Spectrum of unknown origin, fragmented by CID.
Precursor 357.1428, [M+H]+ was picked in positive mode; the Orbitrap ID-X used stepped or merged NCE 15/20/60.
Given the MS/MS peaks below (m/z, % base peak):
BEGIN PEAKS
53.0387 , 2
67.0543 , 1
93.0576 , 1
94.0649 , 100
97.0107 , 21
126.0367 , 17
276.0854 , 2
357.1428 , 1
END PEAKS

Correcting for [M+H]+, the parent compound comes out at 357.1428 - 1.0073 = 356.1355 Da.
Even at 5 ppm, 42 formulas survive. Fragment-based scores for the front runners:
C20H21FN2OS -1.0 ppm, 100%
C23H20N2S +2.3 ppm, 100%
C11H24N4O7S -2.9 ppm, 100%
Fragment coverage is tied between C20H21FN2OS and C23H20N2S; the assignment is C20H21FN2OS (-1.0 ppm, RDBE 11).
Given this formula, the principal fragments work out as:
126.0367 C6H8NS+, loss of C14H14FNO
97.0107 C5H5S+, loss of C15H17FN2O
94.0649 C6H8N+, loss of C14H14FNOS
Formula C20H21FN2OS - structure Cn1cccc1CN(Cc1cccs1)C(=O)CCc1ccccc1F.
Positional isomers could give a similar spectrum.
